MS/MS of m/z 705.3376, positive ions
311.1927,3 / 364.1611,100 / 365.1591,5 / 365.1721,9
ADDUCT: [2M+Na]+
FORMULA: C19H23N3O3
INSTRUMENT: Bruker timsTOF Pro 2
COLLISION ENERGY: stepped 20/40/60 eV
CCS: 270.5
